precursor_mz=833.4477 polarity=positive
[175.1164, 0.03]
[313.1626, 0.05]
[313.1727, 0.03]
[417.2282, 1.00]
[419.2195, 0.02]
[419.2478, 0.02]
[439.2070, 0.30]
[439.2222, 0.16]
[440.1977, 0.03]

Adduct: [2M+H]+
Formula: C25H28N4O2
Fragments: 417.2282 C25H29N4O2+
Groups: amide, lactam, benzene ring, pyrazole
Smiles: CC(c1ccccc1)N1CC(C(=O)N(C)Cc2cnn(Cc3ccccc3)c2)CC1=O
Name: N-[(1-benzyl-1H-pyrazol-4-yl)methyl]-N-methyl-5-oxo-1-(1-phenylethyl)pyrrolidine-3-carboxamide
Instrument: Bruker timsTOF Pro 2
Collision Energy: 20 eV
Ccs: 278.5
